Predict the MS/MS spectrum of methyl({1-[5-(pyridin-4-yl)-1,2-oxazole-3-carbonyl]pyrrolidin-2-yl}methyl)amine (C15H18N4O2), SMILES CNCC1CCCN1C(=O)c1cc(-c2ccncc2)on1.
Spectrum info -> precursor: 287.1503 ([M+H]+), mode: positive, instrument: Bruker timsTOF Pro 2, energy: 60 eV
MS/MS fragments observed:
{78.0344, 82} C5H4N+ | {82.0654, 5} C5H8N+ | {84.0812, 6} C5H10N+ | {90.0342, 29} C6H4N+ | {104.0500, 4} | {106.0293, 100} C6H4NO+ | {110.0606, 4} C6H8NO+ | {117.0451, 32} C7H5N2+ | {129.0448, 2} C8H5N2+ | {131.0606, 4} C8H7N2+
{173.0353, 71} C9H5N2O2+ | {191.0459, 3}
CCS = 174.1
